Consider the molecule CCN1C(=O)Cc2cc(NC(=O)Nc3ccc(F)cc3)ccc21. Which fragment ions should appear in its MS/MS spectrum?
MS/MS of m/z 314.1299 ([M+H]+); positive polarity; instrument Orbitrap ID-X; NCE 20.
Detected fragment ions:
112.056 : 33.1% | 175.087 : 8.2% | 177.102 : 13.9% | 203.082 : 23.6% | 314.130 : 100.0%
